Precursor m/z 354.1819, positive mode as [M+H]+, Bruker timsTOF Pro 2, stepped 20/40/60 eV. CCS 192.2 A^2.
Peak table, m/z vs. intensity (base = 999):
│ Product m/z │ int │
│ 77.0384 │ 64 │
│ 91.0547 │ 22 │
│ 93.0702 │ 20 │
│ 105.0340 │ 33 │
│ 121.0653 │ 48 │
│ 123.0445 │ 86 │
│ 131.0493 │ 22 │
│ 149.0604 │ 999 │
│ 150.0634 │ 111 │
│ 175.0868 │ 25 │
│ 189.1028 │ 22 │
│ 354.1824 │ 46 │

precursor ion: C20H24N3O3+
fragments: 149.0604 C9H9O2+; 123.0445 C7H7O2+; 121.0653 C8H9O+; 105.0340 C7H5O+; 77.0384 C6H5+
formula: C20H23N3O3
smiles: CN1C(=O)CC(CNCc2ccc3c(c2)OCCO3)C1c1ccncc1
